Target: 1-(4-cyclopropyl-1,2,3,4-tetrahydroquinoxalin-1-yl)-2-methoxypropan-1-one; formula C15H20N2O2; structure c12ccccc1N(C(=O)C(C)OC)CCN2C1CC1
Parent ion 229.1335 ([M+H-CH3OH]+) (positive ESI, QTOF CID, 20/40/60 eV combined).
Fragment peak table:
117.057  19, 130.065  30, 131.073  19, 132.081  17, 144.069  10, 144.081  18, 145.077  12, 146.096  11, 157.076  14, 158.084  10, 159.092  29, 171.092  15, 185.107  14, 186.116  10, 201.139  30, 229.134  100
